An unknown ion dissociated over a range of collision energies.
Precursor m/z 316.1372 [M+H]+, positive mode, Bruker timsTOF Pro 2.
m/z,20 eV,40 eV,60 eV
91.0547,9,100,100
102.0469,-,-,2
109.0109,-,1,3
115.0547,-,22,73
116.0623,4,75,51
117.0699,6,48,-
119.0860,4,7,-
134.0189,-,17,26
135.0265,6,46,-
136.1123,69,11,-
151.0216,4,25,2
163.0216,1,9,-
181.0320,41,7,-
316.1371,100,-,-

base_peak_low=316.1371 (C18H22NO2S+); base_peak_high=91.0547 (C7H7+)
fragments	181.0320 C9H9O2S+; 151.0216 C8H7OS+; 136.1123 C9H14N+; 135.0265 C8H7S+; 134.0189 C8H6S+; 117.0699 C9H9+; 116.0623 C9H8+; 115.0547 C9H7+
formula	C18H21NO2S
name	4-[(3-phenylpropyl)amino]-3,4-dihydro-2H-1lambda6-benzothiopyran-1,1-dione
smiles	O=S1(=O)CCC(NCCCc2ccccc2)c2ccccc21
